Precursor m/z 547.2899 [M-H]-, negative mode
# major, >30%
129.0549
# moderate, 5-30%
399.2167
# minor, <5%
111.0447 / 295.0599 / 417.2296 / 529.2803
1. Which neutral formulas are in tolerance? C30H44O9 (-2.5 ppm), C22H45FN2O12 (+2.8 ppm), C27H38F6N4O (+4.0 ppm), C19H47Cl2N10O2P (-4.8 ppm), C31H40N4O5 (-4.9 ppm); 139 CHNOPSFCl formulas within 5 ppm
2. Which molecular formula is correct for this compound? C30H44O9
3. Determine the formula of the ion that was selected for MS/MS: C30H43O9-
4. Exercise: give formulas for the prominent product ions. 399.2167 C24H31O5-; 129.0549 C6H9O3-
5. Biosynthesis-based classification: Terpenoids / Triterpenoids / Lanostane, Tirucallane and Euphane triterpenoids
6. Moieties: carboxylic acid; ketone; alcohol; steroid-type tetracycle
7. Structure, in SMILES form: CC(CC(=O)CC(C)(O)C1CC(=O)C2(C)C3=C(C(=O)C(O)C12C)C1(C)CCC(O)C(C)(C)C1CC3O)C(=O)O
8. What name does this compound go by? 20-Hydroxylganoderic acid G
9. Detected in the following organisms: Ganoderma lucidum
10. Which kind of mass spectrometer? Orbitrap ID-X
11. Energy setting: NCE 30
